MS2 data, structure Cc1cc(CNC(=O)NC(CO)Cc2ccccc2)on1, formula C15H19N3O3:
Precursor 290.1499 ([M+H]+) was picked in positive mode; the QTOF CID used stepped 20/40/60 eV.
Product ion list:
152.1074 55
134.0970 4
117.0702 48
115.0546 6
113.0714 4
105.0701 6
96.0447 4
91.0546 100
Collision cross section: 167.1
